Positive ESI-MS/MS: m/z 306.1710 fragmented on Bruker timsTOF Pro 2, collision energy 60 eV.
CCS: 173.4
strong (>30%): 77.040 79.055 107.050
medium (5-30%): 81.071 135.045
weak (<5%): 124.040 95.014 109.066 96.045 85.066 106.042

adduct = [M+H]+
formula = C17H23NO4
smiles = CCOC(=O)CC1(NC(=O)c2ccoc2C2CC2)CCCC1
